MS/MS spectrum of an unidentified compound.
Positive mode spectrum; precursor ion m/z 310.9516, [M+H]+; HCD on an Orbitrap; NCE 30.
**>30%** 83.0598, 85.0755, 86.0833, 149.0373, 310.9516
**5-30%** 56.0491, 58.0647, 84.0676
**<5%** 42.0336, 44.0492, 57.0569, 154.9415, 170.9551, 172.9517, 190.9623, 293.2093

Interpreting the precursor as [M+H]+ gives M = 310.9516 - 1.0073, i.e. 309.9443 Da.
Allowing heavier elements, C8H11BrN2O2S2 fits at -0.7 ppm (RDBE 4).
Peak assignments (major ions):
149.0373 C4H9N2O2S+, loss of C4H3BrS
86.0833 C4H10N2+, loss of C4H2BrO2S2
85.0755 C4H9N2+, loss of C4H3BrO2S2
84.0676 C4H8N2+, loss of C4H4BrO2S2
83.0598 C4H7N2+, loss of C4H5BrO2S2
58.0647 C3H8N+, loss of C5H4BrNO2S2
56.0491 C3H6N+, loss of C5H6BrNO2S2
Best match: O=S(=O)(c1ccc(Br)s1)N1CCNCC1 [C8H11BrN2O2S2]
